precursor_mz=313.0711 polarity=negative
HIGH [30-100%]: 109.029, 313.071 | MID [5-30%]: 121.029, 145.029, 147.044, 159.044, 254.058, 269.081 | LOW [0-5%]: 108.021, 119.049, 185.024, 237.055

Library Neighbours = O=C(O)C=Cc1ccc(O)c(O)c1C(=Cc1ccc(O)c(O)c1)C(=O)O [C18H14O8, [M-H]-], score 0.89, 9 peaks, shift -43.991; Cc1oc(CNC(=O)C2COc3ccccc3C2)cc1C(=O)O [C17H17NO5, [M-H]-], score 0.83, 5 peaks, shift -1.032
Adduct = [M-H]-
Candidate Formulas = C11H15N4O5P (+1.2 ppm), C17H14O6 (-2.1 ppm), C7H15ClF4N4O3 (+4.8 ppm); 35 CHNOPSFCl formulas within 5 ppm
Formula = C17H14O6
Fragments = 269.081 C16H13O4-, 159.044 C10H7O2-, 147.044 C9H7O2-, 145.029 C9H5O2-, 109.029 C6H5O2-
Smiles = O=C(O)C=Cc1ccc(O)c(O)c1C=Cc1ccc(O)c(O)c1
Name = salvianolic acid F
Instrument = Orbitrap ID-X
Collision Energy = stepped or merged NCE 20/30/60
